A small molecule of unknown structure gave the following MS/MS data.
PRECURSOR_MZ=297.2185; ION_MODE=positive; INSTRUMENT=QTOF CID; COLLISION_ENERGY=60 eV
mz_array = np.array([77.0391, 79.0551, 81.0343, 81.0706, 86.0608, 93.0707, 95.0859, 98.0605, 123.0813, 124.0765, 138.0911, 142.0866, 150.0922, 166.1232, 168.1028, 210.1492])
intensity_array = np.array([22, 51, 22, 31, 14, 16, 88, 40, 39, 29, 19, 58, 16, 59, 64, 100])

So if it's [M+H]+, the molecule itself is 297.2185 - 1.0073 = 296.2112 Da.
We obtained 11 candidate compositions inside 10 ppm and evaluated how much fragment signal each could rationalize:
C9H28N8OS +1.8 ppm, 35%
C16H28N2O3 +4.2 ppm, 100%
C14H25FN6 -4.2 ppm, 43%
C9H25FN8O2 +9.4 ppm, 29%
C21H28O -9.4 ppm, 40%
m/z 210.1492 unexplained by C14H25FN6; explained by C16H28N2O3 as C12H20NO2+.
Formula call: C16H28N2O3 | +4.2 ppm | RDBE 4
Taking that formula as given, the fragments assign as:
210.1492 C12H20NO2+, loss of morpholine (C4H9NO)
168.1028 C9H14NO2+, loss of C7H15NO
166.1232 C10H16NO+, loss of C6H13NO2
142.0866 C7H12NO2+, loss of C9H17NO
98.0605 C5H8NO+, loss of C11H21NO2
95.0859 C7H11+, loss of C9H18N2O3
79.0551 C6H7+, loss of C10H22N2O3
Cleavage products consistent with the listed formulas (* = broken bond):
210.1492 *CCN(CCO)C(=O)C1C2CCCCC21
98.0605 *CN1CCOCC1
95.0859 *C1C2CCCCC12
79.0551 *C1CCCCC1*
Identified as N-(2-hydroxyethyl)-N-[2-(morpholin-4-yl)ethyl]bicyclo[4.1.0]heptane-7-carboxamide (C16H28N2O3); SMILES: O=C(C1C2CCCCC21)N(CCO)CCN1CCOCC1
